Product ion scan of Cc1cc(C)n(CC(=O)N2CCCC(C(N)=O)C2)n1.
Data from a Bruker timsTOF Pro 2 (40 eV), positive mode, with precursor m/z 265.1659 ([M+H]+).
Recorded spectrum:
68.050:35[C4H6N+] 79.054:48[C6H7+] 82.065:68[C5H8N+] 84.081:49[C5H10N+] 94.065:81[C6H8N+] 98.060:27[C5H8NO+] 109.076:999[C6H9N2+] 112.076:59[C6H10NO+] 137.071:123[C7H9N2O+] 141.103:64[C7H13N2O+] 152.071:120[C8H10NO2+]
CCS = 156.4
